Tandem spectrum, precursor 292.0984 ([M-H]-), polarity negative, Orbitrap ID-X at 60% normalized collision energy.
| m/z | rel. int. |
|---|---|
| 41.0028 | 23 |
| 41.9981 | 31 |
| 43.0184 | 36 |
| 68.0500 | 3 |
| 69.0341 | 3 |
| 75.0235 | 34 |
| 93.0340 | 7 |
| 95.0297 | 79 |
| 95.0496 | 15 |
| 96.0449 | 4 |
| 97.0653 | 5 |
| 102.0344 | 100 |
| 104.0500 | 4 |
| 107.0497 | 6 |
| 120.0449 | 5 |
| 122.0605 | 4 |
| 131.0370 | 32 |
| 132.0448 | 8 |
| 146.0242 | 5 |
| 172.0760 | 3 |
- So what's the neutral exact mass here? 293.1063
- Possible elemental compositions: C13H18F3NOS (-1.5 ppm), C12H21Cl2N3O (-1.7 ppm), C15H16FNO4 (-2.3 ppm), C7H18ClF2N5O3 (-3.2 ppm); 16 CHNOPSFCl formulas within 5 ppm
- Elemental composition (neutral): C15H16FNO4
- PRECURSOR_FORMULA: C15H15FNO4-
- Fragment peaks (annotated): 131.0370 C8H5NO-, 102.0344 C7H4N-, 95.0496 C6H7O-, 95.0297 C6H4F-, 75.0235 C6H3-, 43.0184 C2H3O-, 41.9981 CNO-, 41.0028 C2HO-
- Resolved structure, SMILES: O=C(O)C(NC(=O)C1CC2CCC1O2)c1ccccc1F
